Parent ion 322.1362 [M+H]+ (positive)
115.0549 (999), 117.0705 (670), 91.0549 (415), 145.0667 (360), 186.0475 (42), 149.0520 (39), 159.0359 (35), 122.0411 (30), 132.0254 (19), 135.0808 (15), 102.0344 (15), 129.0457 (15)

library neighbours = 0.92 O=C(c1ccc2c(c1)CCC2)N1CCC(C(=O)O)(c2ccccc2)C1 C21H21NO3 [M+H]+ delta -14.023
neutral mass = 321.1277
candidate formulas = C21H20ClN (+1.5 ppm), C11H18ClF2N7 (+2.8 ppm), C19H16FN3O (+3.7 ppm), C11H17F6N3O (+4.2 ppm), C14H25ClNO3P (+8.9 ppm); 43 CHNOPSFCl formulas within 10 ppm
formula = C19H16FN3O
smiles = O=C(Nc1c[nH]nc1-c1ccccc1F)c1ccc2c(c1)CCC2
instrument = Bruker timsTOF Pro 2
collision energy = 60 eV
ccs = 181.9
